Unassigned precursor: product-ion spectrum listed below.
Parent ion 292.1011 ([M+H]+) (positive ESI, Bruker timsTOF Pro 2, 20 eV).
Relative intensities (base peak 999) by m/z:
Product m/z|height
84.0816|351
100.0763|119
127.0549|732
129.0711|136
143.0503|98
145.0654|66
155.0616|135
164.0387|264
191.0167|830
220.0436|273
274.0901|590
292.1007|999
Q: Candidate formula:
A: C15H17NO3S
Q: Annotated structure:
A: O=S(=O)(c1cccc2ccccc12)N1CCCC1CO
